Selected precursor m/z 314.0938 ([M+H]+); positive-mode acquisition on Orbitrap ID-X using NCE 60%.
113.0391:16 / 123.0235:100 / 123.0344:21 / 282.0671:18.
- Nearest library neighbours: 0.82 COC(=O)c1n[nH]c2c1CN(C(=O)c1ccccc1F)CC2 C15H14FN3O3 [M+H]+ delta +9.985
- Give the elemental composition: C16H12FN3O3
- Formula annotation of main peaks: 282.0671 C15H9FN3O2+; 123.0235 C7H4FO+
- Predicted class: Benzenoids > Benzene and substituted derivatives > Benzophenones
- Give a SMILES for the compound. O=C(Nc1nc2ccc(C(=O)c3ccc(F)cc3)cc2[nH]1)OC
- Name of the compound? Flubendazole
